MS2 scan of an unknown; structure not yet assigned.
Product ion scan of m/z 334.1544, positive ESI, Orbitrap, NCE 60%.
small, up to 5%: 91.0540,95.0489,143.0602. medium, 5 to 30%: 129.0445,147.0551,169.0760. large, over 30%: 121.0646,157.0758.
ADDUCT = [M+H]+
PRECURSOR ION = C20H20N3O2+
DIAGNOSTIC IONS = 121.0646 = methoxybenzyl, 91.0540 = benzyl/tropylium
FORMULA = C20H19N3O2
SMILES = COc1ccc(CC(=O)N2CC(c3cnc4ccccc4n3)C2)cc1
